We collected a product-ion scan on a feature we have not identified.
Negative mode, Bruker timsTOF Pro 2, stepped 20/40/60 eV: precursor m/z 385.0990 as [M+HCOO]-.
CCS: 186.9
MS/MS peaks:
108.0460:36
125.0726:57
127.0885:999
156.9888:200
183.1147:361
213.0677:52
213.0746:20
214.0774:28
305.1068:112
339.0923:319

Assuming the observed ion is [M+HCOO]-, M is 385.0990 - 44.9982 = 340.1008 Da.
Elemental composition C16H21ClN2O2S (-1.3 ppm, RDBE 7), picked from 88 formulas within 10 ppm.
Identify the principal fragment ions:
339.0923 C16H20ClN2O2S-, loss of formic acid from the adduct (CH2O2)
183.1147 C9H15N2O2-, loss of C8H7ClO2S
156.9888 C7H6ClS-, loss of C10H16N2O4
127.0885 C6H11N2O-, loss of C11H11ClO3S
125.0726 C6H9N2O-, loss of C11H13ClO3S
Q: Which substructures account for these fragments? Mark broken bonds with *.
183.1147 *C(C)C(=O)N1CCCC(C(N)=O)C1
156.9888 *SCc1cccc(Cl)c1
127.0885 *N1CCCC(C(N)=O)C1
125.0726 *N1CCCC(C(N)=O)C1
Annotated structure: 1-(2-{[(3-chlorophenyl)methyl]sulfanyl}propanoyl)piperidine-3-carboxamide (C16H21ClN2O2S), CC(SCc1cccc(Cl)c1)C(=O)N1CCCC(C(N)=O)C1
